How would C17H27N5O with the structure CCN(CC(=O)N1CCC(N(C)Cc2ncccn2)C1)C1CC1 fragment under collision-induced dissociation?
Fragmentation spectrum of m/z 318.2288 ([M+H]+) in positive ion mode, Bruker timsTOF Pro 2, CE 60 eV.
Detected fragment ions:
160.0623 ... 3; 133.0766 ... 2 [C8H9N2+]; 112.0619 ... 2; 110.0603 ... 2 [C6H8NO+]; 100.1130 ... 3 [C6H14N+]; 98.0966 ... 100 [C6H12N+]; 96.0674 ... 2 [C5H8N2+]; 95.0605 ... 3 [C5H7N2+]; 94.0518 ... 2 [C5H6N2+]; 83.0722 ... 5 [C5H9N+]; 82.0651 ... 5 [C5H8N+]; 81.0442 ... 5 [C4H5N2+]; 70.0652 ... 22 [C4H8N+]; 68.0494 ... 5 [C4H6N+]
Ion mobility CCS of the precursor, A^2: 178.5
